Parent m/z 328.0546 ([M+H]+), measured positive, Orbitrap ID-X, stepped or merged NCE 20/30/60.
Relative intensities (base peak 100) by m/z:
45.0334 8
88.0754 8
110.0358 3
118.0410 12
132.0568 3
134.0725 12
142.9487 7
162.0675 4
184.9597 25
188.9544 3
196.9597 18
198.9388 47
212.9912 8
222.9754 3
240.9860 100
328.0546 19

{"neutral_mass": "327.0470", "precursor_ion": "C14H19BrNO3+", "fragments": "240.9860 C10H10BrO2+, 198.9388 C7H4BrO2+, 184.9597 C7H6BrO+", "neutral_losses": "C4H9NO (morpholine) to 240.9860", "formula": "C14H18BrNO3", "rdbe": "6", "groups": "amide; benzene ring; morpholine; aryl bromide", "smiles": "O(CCC)c1ccc(Br)cc1C(=O)N1CCOCC1"}
